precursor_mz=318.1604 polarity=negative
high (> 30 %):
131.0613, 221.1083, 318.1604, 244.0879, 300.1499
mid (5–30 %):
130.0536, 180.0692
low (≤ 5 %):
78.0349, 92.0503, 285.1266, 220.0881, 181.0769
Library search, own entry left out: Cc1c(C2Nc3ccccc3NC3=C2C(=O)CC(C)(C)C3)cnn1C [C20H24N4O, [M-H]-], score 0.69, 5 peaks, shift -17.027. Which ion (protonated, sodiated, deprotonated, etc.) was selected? [M-H]-. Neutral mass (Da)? 319.1685. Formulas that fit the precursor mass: C12H25N5O3S (-0.4 ppm), C20H21N3O (-2.5 ppm), C9H23F2N5O5 (+3.0 ppm), C12H23ClFN7 (-3.4 ppm), C13H26N3O4P (+5.0 ppm); 11 CHNOPSFCl formulas within 5 ppm. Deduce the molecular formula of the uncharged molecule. C20H21N3O. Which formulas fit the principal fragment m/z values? 300.1499 C20H18N3-, 244.0879 C16H10N3-, 221.1083 C15H13N2-, 131.0613 C8H7N2-, 130.0536 C8H6N2-. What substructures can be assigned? ketone; aniline nitrogen; benzene ring; pyridine. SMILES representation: CC1(C)CC(=O)C2=C(C1)Nc1ccccc1NC2c1ccccn1. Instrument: Orbitrap ID-X, MSn scans merged into one pseudo-MS2. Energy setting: NCE 20/40/45/60 merged.
